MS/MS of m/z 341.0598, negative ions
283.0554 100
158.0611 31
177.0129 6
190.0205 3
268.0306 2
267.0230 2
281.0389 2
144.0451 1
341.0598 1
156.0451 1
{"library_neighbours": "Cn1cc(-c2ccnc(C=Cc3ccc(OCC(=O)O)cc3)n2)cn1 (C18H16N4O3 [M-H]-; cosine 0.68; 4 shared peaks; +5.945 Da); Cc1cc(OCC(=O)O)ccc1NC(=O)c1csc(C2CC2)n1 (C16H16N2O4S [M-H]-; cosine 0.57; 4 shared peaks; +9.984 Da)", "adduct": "[M-H]-", "formula": "C17H14N2O4S", "precursor_ion": "C17H13N2O4S-", "fragments": "283.0554 C15H11N2O2S-, 190.0205 C9H6N2OS-, 177.0129 C8H5N2OS-", "groups": "carboxylic acid, benzene ring, thiophene, pyrimidine", "smiles": "CC(=Cc1ccc(OCC(=O)O)cc1)c1nc2sccc2c(=O)[nH]1", "instrument": "Bruker timsTOF Pro 2", "collision_energy": "20/40/60 eV combined", "ccs": "205.4"}
